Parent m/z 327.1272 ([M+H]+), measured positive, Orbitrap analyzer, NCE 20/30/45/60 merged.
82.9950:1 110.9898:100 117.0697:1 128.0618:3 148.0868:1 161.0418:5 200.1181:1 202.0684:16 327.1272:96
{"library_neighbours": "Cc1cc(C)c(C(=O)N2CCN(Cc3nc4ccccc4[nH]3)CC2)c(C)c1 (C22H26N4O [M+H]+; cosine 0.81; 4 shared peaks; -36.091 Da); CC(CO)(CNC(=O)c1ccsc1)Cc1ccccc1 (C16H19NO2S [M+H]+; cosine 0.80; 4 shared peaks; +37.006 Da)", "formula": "C17H18N4OS", "smiles": "CCn1c(C2CCN(C(=O)c3ccsc3)C2)nc2cccnc21", "name": "3-{3-ETHYL-3H-IMIDAZO[4,5-B]PYRIDIN-2-YL}-1-(THIOPHENE-3-CARBONYL)PYRROLIDINE"}
